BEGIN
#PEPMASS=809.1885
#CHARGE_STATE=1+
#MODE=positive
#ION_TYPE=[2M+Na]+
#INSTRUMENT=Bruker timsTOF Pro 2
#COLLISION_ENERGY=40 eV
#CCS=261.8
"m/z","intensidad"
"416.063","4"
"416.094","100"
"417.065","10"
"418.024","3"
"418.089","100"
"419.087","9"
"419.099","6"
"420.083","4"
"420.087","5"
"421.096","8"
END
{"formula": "C19H21Cl2N3O2", "precursor_ion": "C38H42Cl4N6NaO4+"}
